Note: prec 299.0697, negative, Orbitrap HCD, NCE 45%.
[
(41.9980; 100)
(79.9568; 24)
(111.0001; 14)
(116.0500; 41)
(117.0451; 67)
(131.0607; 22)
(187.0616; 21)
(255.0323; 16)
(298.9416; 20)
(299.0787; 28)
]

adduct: [M-H]-
neutral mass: 300.0778
formula: C15H13ClN4O
fragments: 187.0616 C9H7N4O-, 131.0607 C8H7N2-, 117.0451 C7H5N2-, 116.0500 C8H6N-, 111.0001 C6H4Cl-, 41.9980 CNO-
diagnostic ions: 41.9980 = cyanate
smiles: Cn1nnc2cc(CNC(=O)c3cccc(Cl)c3)ccc21
name: 3-CHLORO-N-[(1-METHYL-1H-1,2,3-BENZOTRIAZOL-5-YL)METHYL]BENZAMIDE
